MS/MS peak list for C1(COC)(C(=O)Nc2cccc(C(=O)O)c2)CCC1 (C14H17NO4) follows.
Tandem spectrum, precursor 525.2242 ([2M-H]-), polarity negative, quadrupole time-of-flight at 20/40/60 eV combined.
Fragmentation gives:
262.109 100
218.119 40
142.088 15
92.052 3
